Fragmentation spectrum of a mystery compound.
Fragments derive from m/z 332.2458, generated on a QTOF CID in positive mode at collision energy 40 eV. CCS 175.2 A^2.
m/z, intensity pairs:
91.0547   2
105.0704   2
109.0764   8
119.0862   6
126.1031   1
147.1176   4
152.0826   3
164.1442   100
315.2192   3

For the [M+H]+ case the neutral comes to 332.2458 - 1.0073 = 331.2385 Da.
8 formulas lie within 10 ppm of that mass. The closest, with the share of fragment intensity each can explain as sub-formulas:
C15H30FN5O2 +0.5 ppm, 84%
C16H34N3O2P -1.0 ppm, 84%
C18H29N5O +4.0 ppm, 100%
C15H33N5OS -6.2 ppm, 84%
Consensus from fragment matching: C18H29N5O (+4.0 ppm error, RDBE 7).
With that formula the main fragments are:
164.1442 C11H18N+, loss of C7H12N4O
152.0826 C7H10N3O+, loss of C11H20N2
147.1176 C11H15+, loss of C7H15N5O
119.0862 C9H11+, loss of C9H19N5O
109.0764 C6H9N2+, loss of C12H21N3O
Each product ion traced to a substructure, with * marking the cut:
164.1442 *CC1(N)C2CC3CC(C2)CC1C3
152.0826 *C(=O)NCCc1cnn(C)c1
147.1176 *CC1(*)C2CC3CC(C2)CC1C3
119.0862 *C1CC2CC(*)CC(C1)C2
Result: 1-[(2-aminoadamantan-2-yl)methyl]-3-[2-(1-methyl-1H-pyrazol-4-yl)ethyl]urea | C18H29N5O | Cn1cc(CCNC(=O)NCC2(N)C3CC4CC(C3)CC2C4)cn1
